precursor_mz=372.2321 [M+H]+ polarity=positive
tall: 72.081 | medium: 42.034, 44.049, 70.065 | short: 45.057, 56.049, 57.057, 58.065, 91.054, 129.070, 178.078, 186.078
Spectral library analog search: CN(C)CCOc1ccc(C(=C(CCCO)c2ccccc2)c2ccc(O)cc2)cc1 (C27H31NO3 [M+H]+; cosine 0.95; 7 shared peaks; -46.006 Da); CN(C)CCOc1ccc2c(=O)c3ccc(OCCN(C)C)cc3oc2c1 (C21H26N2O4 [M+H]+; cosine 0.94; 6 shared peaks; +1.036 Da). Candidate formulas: C26H29NO (-0.2 ppm), C16H27F2N7O (+0.8 ppm), C21H29F4N (+3.3 ppm), C14H32F2N5O2P (-3.6 ppm), C12H34N7O2PS (+4.3 ppm); 19 CHNOPSFCl formulas within 5 ppm. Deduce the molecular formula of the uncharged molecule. C26H29NO. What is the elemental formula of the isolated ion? C26H30NO+. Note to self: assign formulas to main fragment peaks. 72.081 C4H10N+; 70.065 C4H8N+; 57.057 C3H7N+; 44.049 C2H6N+; 42.034 C2H4N+. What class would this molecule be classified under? Phenylpropanoids and polyketides > Stilbenes. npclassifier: Shikimates and Phenylpropanoids / Flavonoids / Chalcones. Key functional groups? tertiary amine; benzene ring. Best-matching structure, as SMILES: CCC(=C(c1ccccc1)c1ccc(OCCN(C)C)cc1)c1ccccc1. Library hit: tamoxifen. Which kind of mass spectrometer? Orbitrap ID-X. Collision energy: NCE 60.
